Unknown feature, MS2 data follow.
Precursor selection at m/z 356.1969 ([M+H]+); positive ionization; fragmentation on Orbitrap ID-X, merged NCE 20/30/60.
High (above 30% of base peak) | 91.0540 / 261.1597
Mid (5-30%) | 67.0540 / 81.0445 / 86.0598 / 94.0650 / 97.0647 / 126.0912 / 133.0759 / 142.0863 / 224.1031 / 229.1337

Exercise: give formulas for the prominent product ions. 261.1597 C15H21N2O2+; 229.1337 C14H17N2O+; 126.0912 C7H12NO+; 97.0647 C6H9O+; 94.0650 C6H8N+; 91.0540 C7H7+; 86.0598 C4H8NO+; 67.0540 C5H7+. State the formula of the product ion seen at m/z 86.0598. C4H8NO+. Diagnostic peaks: 91.0540 = benzyl/tropylium. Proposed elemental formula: C20H25N3O3. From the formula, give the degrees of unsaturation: 10. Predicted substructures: amide; methoxy; tertiary amine; benzene ring; pyridine; pyrrolidine. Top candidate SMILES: COC1CC(COc2cccnc2)N(CC(=O)NCc2ccccc2)C1.
